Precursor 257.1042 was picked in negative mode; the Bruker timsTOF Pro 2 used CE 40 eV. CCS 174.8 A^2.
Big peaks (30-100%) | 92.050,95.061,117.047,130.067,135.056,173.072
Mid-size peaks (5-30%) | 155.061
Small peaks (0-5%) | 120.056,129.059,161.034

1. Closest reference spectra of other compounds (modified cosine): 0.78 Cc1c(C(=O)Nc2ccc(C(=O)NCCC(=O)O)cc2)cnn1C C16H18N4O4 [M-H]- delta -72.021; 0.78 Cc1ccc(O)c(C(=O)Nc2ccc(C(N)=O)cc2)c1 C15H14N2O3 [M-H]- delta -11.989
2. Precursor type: [M-H]-
3. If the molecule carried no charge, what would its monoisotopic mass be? 258.1117
4. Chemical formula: C13H14N4O2
5. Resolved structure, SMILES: Cc1c(C(=O)Nc2ccc(C(N)=O)cc2)n[nH]c1C
